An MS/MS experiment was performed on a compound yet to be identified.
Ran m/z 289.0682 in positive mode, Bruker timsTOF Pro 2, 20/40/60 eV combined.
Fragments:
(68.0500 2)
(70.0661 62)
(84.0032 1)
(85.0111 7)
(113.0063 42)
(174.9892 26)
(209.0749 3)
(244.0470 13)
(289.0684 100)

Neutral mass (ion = [M+H]+): 289.0682 - 1.0073 = 288.0609 Da.
formula_candidates=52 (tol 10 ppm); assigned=C11H16N2O3S2; error=+2.4 ppm; rdbe=5
Can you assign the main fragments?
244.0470 C10H14NO2S2+, loss of formamide (or NH3 + CO) (CH3NO)
174.9892 C6H7O2S2+, loss of C5H10N2O
85.0111 C4H5S+, loss of C7H12N2O3S
70.0661 C4H8N+, loss of C7H9NO3S2; pyrrolinium (proline/pyrrolidine immonium)
Output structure CS(=O)(=O)c1ccc(CNC(=O)C2CCCN2)s1, formula C11H16N2O3S2.
